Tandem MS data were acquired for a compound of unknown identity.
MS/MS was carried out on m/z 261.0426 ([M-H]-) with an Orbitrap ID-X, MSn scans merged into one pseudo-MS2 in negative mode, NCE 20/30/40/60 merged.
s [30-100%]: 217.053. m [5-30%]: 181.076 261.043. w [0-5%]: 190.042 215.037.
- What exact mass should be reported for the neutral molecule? 262.0509
- Formula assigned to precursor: C13H10ClN2O2-
- For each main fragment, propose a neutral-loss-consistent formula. 217.053 C12H10ClN2-; 181.076 C12H9N2-
- formula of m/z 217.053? C12H10ClN2-
- What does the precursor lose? CO2 (carbon dioxide) to 217.053
- What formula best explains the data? C13H11ClN2O2
- What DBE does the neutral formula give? 9
- Classification: Organoheterocyclic compounds > Pyridines and derivatives > Pyridinecarboxylic acids and derivatives
- Contained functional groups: carboxylic acid, aniline nitrogen, benzene ring, pyridine, aryl chloride
- SMILES: Cc1c(Cl)cccc1Nc1ncccc1C(=O)O
- Common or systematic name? Clonixin
